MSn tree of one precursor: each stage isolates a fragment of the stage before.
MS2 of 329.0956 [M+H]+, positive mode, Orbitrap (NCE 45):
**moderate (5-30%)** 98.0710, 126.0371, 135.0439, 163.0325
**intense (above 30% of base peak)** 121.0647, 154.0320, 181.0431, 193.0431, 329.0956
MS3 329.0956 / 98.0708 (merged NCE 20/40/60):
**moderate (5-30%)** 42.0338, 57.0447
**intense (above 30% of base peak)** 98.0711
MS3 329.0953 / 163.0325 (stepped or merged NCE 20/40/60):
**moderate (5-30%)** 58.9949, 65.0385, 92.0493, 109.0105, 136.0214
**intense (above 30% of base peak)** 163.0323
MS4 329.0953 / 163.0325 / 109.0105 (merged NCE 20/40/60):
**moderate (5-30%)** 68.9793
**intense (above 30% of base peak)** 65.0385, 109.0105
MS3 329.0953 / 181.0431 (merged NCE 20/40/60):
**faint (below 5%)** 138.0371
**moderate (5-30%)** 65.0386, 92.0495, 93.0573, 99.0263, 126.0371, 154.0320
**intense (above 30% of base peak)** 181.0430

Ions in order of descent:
C17H17N2O3S+, minus C9H10O3 gives C8H7N2S+, minus C2H2N2 gives C6H5S+
C17H17N2O3S+, minus C9H8O2 gives C8H9N2OS+
1. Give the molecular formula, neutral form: C17H16N2O3S
2. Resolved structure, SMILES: COc1cccc(C(=O)Cn2cnc3sc(C)c(C)c3c2=O)c1
